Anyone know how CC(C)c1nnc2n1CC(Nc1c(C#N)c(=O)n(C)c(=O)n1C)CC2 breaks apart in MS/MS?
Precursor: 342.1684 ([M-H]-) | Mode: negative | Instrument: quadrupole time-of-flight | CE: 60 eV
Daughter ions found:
ABUNDANT [over 30%]:
64.006 / 65.014 / 79.030 / 122.035 / 146.036 / 177.042 / 179.057 / 228.125
LESS ABUNDANT [5 to 30%]:
65.998 / 150.031 / 176.046 / 203.058
CCS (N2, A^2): 184.8
